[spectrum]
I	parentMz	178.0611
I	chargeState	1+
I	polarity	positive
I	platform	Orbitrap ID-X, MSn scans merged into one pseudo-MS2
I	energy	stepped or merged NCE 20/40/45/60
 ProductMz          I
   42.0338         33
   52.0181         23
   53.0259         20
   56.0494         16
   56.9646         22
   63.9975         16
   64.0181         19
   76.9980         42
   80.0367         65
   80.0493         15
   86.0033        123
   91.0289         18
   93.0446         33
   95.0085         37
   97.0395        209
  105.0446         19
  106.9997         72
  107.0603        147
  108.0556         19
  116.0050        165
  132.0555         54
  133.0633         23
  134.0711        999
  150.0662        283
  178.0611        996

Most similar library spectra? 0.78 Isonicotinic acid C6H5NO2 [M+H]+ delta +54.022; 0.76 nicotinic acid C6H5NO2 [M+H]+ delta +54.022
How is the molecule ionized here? [M+H]+
Give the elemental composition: C8H7N3O2
Formula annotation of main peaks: 150.0662 C7H8N3O+, 134.0711 C7H8N3+, 132.0555 C7H6N3+
Losses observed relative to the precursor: CO (carbon monoxide) to 150.0662, CO2 (carbon dioxide) to 134.0711, CH2O2 (formic acid (or H2O + CO)) to 132.0555
SMILES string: Cc1nc2ncccn2c1C(=O)O
